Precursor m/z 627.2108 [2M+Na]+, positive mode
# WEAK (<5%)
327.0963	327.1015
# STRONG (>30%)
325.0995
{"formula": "C13H19FN2O3S", "instrument": "Bruker timsTOF Pro 2", "collision_energy": "20 eV", "ccs": "235.2"}
